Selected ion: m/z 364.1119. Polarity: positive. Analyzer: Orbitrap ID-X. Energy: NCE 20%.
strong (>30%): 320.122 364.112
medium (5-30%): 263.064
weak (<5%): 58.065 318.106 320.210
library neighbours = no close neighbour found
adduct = [M+H]+
formula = C17H18FN3O3S
fragments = 320.122 C16H19FN3OS+
class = Organoheterocyclic compounds > Quinolines and derivatives > Quinoline carboxylic acids
name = Rufloxacin
smiles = CN1CCN(c2c(F)cc3c(=O)c(C(=O)O)cn4c3c2SCC4)CC1
